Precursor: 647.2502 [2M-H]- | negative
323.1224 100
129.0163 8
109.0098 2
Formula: C16H18F2N2O3
Fragments: 129.0163 C6H3F2O-
Smiles: O=C(NC1CCN(C(=O)C2CC2)CC1)c1c(F)ccc(O)c1F
Instrument: Bruker timsTOF Pro 2
Collision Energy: stepped 20/40/60 eV
Ccs: 246.9
